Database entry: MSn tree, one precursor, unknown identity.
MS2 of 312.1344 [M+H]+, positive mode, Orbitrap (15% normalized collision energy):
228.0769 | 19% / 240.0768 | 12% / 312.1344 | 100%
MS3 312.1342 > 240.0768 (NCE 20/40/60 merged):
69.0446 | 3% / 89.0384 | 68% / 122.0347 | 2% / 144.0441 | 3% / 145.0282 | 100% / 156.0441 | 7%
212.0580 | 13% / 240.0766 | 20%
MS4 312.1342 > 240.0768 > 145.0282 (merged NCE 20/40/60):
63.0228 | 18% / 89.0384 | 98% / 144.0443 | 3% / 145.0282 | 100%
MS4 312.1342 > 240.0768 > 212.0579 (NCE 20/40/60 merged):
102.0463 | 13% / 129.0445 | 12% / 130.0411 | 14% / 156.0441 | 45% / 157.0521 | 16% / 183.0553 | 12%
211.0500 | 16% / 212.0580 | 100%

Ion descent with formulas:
C17H18N3O3+ -(C4H8O)-> C13H10N3O2+ -(C4H5N3)-> C9H5O2+
C17H18N3O3+ -(C4H8O)-> C13H10N3O2+ -(CH2N)-> C12H8N2O2+
Neutral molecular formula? C17H17N3O3. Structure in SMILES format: O=C(Nc1cnn(C2CCOCC2)c1)c1cc2ccccc2o1.
